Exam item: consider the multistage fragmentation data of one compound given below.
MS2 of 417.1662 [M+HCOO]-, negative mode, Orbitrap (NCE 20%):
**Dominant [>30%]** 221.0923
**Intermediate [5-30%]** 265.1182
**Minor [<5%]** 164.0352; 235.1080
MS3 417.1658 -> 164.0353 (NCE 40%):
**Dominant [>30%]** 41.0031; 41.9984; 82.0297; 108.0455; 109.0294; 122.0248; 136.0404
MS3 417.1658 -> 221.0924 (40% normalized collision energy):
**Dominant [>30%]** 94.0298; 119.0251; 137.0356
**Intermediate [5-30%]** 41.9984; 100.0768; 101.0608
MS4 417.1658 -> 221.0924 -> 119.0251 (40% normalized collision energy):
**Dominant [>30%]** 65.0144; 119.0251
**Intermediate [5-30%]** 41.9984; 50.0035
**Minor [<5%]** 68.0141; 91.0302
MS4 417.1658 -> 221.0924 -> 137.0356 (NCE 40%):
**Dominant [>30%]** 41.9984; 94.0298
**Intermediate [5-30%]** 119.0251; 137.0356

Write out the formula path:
C21H25N2O7- -(C13H19NO4)-> C8H6NO3-
C21H25N2O7- -(C10H12O4)-> C11H13N2O3-
Q: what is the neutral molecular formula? C20H24N2O5. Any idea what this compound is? 3-Pyridinecarboxylic acid, 1,4-dihydro-6-(hydroxyphenylmethyl)-1-[2-[(3-methyl-1-oxobutyl)amino]ethyl]-4-oxo-. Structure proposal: CC(C)CC(=O)NCCn1cc(C(=O)O)c(=O)cc1C(O)c1ccccc1.
